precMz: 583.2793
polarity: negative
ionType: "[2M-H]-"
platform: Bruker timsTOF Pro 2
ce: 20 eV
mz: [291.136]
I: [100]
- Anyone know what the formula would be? C15H20N2O4
- What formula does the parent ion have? C30H39N4O8-
